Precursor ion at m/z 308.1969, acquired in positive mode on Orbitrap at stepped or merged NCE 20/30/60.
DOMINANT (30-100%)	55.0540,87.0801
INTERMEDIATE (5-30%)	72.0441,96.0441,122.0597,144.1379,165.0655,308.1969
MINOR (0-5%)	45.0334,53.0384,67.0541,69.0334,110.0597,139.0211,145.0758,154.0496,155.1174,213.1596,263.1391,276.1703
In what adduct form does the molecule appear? [M+H]+
What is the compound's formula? C16H25N3O3
Give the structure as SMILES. COCC(C)(C)C(=O)N1CCCC(c2noc(C3CC3)n2)C1
